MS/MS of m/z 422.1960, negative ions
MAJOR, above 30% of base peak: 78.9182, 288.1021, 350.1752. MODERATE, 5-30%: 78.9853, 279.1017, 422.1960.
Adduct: [M-H]-
Neutral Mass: 423.2046
Formula: C25H29NO5
Fragments: 350.1752 C22H24NO3-; 288.1021 C19H14NO2-; 279.1017 C18H15O3-
Groups: amide; methoxy; benzene ring
Smiles: c1(Cc2ccccc2)c(C)c2c(OC(C)C(=O)NCCCOC)cc(C)cc2oc1=O
Name: 2-[(3-benzyl-4,7-dimethyl-2-oxo-2H-chromen-5-yl)oxy]-N-(3-methoxypropyl)propanamide
Instrument: Orbitrap ID-X
Collision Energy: 15% (normalized)
